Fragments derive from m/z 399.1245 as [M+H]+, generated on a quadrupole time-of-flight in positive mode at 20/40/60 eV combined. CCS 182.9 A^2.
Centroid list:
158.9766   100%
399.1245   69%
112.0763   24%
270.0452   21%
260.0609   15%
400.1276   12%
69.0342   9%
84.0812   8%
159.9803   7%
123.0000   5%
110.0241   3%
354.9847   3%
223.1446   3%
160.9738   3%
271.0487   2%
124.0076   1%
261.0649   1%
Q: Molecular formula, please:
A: C19H24Cl2N2O3
Q: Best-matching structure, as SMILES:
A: CC1CC(=O)NC(C(=O)N2CCC(OCc3ccc(Cl)c(Cl)c3)CC2)C1
